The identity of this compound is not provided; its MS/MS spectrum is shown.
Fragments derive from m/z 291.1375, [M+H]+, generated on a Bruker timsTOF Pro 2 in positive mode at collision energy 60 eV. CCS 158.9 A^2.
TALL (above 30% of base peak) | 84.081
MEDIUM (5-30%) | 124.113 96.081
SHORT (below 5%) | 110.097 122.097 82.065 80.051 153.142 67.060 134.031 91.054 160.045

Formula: C12H22N2O4S
Smiles: CC(C)(O)C(=O)N1CCCC(N2CCCS2(=O)=O)C1
Name: 2-[1-(2-hydroxy-2-methylpropanoyl)piperidin-3-yl]-1lambda6,2-thiazolidine-1,1-dione
